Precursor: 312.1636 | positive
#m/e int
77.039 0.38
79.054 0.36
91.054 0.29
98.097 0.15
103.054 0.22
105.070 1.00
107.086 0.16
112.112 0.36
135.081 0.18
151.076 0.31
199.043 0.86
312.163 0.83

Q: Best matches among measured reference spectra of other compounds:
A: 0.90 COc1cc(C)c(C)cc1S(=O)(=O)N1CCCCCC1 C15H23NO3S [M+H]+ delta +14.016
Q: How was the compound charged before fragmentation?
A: [M+H]+
Q: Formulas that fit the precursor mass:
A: C16H25NO3S (+2.6 ppm), C12H24F2N3O2P (-3.5 ppm), C15H28Cl2FN (-6.3 ppm); 23 CHNOPSFCl formulas within 10 ppm
Q: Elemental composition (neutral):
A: C16H25NO3S
Q: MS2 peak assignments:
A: 199.043 C9H11O3S+, 112.112 C7H14N+, 105.070 C8H9+, 79.054 C6H7+, 77.039 C6H5+
Q: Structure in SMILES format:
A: COc1cc(C)cc(C)c1S(=O)(=O)N1CC(C)CC(C)C1
Q: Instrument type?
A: Bruker timsTOF Pro 2
Q: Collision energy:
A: 20/40/60 eV combined
Q: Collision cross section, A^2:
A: 167.6
